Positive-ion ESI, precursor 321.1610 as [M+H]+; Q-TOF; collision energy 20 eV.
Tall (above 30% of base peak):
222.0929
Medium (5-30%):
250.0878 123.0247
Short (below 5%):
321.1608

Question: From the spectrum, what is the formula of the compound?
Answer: C17H21FN2O3
Question: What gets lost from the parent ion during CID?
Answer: C4H9N (pyrrolidine) to 250.0878
Question: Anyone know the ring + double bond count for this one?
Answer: 8
Question: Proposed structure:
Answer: COC1CC(C(=O)N2CCCC2)N(C(=O)c2ccccc2F)C1
Question: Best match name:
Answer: (2S,4S)-1-(2-fluorobenzoyl)-4-methoxy-2-(pyrrolidine-1-carbonyl)pyrrolidine
